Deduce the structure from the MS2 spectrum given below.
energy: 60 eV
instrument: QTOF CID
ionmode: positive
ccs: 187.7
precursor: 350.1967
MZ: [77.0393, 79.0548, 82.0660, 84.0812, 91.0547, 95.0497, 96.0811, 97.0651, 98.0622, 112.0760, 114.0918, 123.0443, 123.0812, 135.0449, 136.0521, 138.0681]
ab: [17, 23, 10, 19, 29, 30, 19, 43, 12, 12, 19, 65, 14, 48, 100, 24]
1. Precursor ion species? [M+H]+
2. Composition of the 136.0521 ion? C8H8O2+
3. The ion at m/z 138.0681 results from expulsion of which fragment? C11H18NO3
4. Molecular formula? C19H27NO5
5. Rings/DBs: 7
6. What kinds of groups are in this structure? amide, methoxy, benzene ring, morpholine
7. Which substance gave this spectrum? 2-(2-methoxy-4-methylphenoxy)-1-{2-methyl-1,9-dioxa-4-azaspiro[5.5]undecan-4-yl}ethan-1-one
8. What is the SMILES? COc1cc(C)ccc1OCC(=O)N1CC(C)OC2(CCOCC2)C1
